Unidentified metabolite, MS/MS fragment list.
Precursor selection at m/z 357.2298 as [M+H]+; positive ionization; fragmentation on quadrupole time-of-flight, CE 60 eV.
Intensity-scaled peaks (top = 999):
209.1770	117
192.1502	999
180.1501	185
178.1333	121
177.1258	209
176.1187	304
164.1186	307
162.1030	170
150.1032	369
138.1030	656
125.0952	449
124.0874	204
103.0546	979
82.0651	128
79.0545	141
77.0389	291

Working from [M+H]+: M = 357.2298 - 1.0073 = 356.2225 Da.
Of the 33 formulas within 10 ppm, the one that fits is C20H28N4O2 (+3.6 ppm, RDBE 9).
Breaking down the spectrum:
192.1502 C11H18N3+, loss of C9H11NO2
164.1186 C9H14N3+, loss of C11H15NO2
150.1032 C8H12N3+, loss of C12H17NO2
138.1030 C7H12N3+, loss of C13H17NO2
103.0546 C8H7+, loss of C12H22N4O2
Taken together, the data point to CC(C)c1nc(CC2CCN(C(=O)C(O)Cc3ccccc3)CC2)n[nH]1 (C20H28N4O2).
